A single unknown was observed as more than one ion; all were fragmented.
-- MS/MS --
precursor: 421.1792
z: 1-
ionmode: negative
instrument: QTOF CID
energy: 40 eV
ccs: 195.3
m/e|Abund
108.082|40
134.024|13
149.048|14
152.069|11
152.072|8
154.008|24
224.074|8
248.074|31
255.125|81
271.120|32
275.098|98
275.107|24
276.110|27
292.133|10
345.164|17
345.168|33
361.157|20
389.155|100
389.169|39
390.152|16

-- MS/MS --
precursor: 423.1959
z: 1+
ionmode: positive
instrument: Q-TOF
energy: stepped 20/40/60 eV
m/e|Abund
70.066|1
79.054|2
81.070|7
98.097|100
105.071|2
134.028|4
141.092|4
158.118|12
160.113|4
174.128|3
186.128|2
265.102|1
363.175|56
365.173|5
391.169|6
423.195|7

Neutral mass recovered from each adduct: 422.1865 from 421.1792 as [M-H]-; 422.1886 from 423.1959 as [M+H]+.
Chemical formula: C21H30N2O5S. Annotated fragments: from the [M-H]- precursor, 389.155 C20H25N2O4S-; 276.110 C15H18NO2S-; 248.074 C13H14NO2S-; 154.008 C7H6O2S-; 108.082 C7H10N-. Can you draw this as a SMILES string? c1(S(=O)(=O)N2CCCC2)ccc(CCC(=O)NC2(C(=O)OC)CCCCC2)cc1. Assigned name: methyl 1-{3-[4-(pyrrolidine-1-sulfonyl)phenyl]propanamido}cyclohexane-1-carboxylate.
